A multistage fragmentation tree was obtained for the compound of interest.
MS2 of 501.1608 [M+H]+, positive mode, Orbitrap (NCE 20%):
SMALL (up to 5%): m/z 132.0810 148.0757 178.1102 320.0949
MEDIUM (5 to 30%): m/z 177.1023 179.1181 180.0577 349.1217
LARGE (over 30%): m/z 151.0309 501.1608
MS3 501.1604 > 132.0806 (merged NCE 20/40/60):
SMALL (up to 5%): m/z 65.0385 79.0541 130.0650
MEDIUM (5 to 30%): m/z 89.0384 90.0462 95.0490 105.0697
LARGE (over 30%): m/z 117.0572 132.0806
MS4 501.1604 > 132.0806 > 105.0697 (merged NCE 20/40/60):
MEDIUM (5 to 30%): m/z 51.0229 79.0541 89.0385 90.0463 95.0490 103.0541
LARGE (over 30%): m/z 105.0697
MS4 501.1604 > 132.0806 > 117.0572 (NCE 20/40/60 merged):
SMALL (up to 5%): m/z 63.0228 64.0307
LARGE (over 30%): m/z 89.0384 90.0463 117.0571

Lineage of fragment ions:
C26H30ClN2O4S+ -(C17H20ClNO4S)-> C9H10N+ -(CHN)-> C8H9+
C26H30ClN2O4S+ -(C17H20ClNO4S)-> C9H10N+ -(CH3)-> C8H7N+
Molecular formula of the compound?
C26H29ClN2O4S
Superclass/class:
Benzene and substituted derivatives / Sulfanilides
So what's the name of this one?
kn-93
Structure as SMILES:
COc1ccc(S(=O)(=O)N(CCO)c2ccccc2CN(C)CC=Cc2ccc(Cl)cc2)cc1
